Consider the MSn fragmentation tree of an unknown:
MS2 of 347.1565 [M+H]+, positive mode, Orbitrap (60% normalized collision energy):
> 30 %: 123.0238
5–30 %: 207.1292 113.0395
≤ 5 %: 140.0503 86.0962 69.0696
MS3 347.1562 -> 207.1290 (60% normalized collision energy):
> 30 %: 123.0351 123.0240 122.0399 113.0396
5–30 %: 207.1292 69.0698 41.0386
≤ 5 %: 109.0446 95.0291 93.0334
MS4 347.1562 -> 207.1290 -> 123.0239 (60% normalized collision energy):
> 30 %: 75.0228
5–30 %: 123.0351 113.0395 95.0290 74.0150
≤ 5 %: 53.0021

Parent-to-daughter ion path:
C19H21F2N2O2+ -(C7H5FO2)-> C12H16FN2+
formula: C19H20F2N2O2
name: 3-fluoro-N-{3-[(3-fluorobenzoyl)amino]-2,2-dimethylpropyl}benzamide
smiles: O=C(NCC(C)(C)CNC(=O)c1cccc(F)c1)c1cccc(F)c1
